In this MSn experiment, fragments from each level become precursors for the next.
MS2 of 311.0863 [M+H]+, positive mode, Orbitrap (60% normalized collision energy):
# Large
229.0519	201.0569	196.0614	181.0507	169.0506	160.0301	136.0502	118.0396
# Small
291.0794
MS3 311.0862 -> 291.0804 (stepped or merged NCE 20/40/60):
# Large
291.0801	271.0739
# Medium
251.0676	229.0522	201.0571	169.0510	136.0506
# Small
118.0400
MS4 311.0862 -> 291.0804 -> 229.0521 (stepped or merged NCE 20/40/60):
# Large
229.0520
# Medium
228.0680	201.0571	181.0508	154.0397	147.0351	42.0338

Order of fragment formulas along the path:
C12H10F3N6O+ -(FH)-> C12H9F2N6O+
1. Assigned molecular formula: C12H9F3N6O
2. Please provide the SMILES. Cn1cc(NC(=O)c2ccc3nncn3c2)c(C(F)(F)F)n1
